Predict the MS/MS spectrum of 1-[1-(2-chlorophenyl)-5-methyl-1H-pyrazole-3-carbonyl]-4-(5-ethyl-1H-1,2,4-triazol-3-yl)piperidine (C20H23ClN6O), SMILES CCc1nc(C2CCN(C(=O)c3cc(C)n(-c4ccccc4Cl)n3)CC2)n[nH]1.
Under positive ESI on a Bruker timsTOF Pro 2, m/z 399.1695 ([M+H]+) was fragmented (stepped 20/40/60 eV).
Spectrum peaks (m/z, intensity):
>30%: m/z 219.0327 [C11H8ClN2O+] 399.1701 [C20H24ClN6O+]
5-30%: m/z 155.0607 [C10H7N2+] 156.0686 [C10H8N2+]
<5%: m/z 150.0109 176.0143 184.0635 237.0434
Collision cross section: 188.9
